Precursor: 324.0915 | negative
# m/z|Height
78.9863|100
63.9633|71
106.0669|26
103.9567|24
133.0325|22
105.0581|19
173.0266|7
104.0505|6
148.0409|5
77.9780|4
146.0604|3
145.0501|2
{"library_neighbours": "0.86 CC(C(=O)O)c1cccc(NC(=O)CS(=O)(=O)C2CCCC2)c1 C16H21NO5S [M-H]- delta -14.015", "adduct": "[M-H]-", "formula": "C15H19NO5S", "precursor_ion": "C15H18NO5S-", "fragments": "133.0325 C5H9O2S-; 106.0669 C7H8N-; 103.9567 C2O3S-; 78.9863 CH3O2S-; 63.9633 O2S-", "smiles": "Cc1ccc(NC(=O)CS(=O)(=O)C2CCCC2)cc1C(=O)O", "name": "5-[2-(cyclopentanesulfonyl)acetamido]-2-methylbenzoic acid", "instrument": "Bruker timsTOF Pro 2", "collision_energy": "60 eV", "ccs": "171.2"}
